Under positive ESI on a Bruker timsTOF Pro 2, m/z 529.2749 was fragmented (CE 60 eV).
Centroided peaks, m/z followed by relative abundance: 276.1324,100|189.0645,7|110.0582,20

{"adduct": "[2M+Na]+", "formula": "C12H19N3O3", "smiles": "CC(C)(C)c1cc(NC(=O)N2CCC(O)C2)no1"}
